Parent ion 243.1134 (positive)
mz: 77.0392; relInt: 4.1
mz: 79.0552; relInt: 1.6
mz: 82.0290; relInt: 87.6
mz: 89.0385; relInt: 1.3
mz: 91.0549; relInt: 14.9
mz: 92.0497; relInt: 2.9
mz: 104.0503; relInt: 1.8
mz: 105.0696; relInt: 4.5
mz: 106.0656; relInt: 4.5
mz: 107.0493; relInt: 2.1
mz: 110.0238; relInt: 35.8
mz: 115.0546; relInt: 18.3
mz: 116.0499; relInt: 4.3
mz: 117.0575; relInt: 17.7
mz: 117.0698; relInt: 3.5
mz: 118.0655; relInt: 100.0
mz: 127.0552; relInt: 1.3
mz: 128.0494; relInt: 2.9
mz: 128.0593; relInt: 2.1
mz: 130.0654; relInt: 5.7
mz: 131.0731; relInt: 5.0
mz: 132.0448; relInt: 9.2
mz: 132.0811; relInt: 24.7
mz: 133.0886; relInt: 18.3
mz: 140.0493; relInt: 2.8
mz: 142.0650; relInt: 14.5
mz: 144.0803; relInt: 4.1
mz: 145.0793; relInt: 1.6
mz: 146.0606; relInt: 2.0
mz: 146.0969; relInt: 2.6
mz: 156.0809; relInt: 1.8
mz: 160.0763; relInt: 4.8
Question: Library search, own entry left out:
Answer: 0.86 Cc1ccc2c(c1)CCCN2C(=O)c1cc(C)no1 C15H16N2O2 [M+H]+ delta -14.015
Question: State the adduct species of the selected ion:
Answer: [M+H]+
Question: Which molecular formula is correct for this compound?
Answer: C14H14N2O2
Question: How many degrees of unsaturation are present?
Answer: 9
Question: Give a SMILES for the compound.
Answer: Cc1cc(C(=O)N2c3ccccc3CC2C)on1
Question: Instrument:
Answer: Bruker timsTOF Pro 2
Question: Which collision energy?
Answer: 40 eV
Question: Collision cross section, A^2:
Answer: 152.1
